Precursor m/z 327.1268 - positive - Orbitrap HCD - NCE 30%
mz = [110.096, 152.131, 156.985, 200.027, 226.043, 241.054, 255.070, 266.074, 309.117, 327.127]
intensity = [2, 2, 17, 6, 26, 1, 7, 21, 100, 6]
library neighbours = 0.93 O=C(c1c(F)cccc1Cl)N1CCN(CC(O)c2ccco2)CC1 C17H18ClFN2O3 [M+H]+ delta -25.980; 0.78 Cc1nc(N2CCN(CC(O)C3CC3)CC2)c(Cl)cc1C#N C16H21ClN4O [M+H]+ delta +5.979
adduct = [M+H]+
candidate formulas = C16H20ClFN2O2 (-0.6 ppm), C9H19F5N4OS (-1.4 ppm), C11H17F3N4O4 (-2.0 ppm), C12H18F4N4S (+2.1 ppm), C13H21ClF2N2O3 (-4.1 ppm); 26 CHNOPSFCl formulas within 5 ppm
formula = C16H20ClFN2O2
fragments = 309.117 C16H19ClFN2O+, 266.074 C14H14ClFNO+, 255.070 C12H13ClFN2O+, 226.043 C11H10ClFNO+, 200.027 C9H8ClFNO+, 156.985 C7H3ClFO+
neutral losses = H2O (water) to 309.117
smiles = c1(Cl)cccc(F)c1C(=O)N1CCN(CC(O)C2CC2)CC1
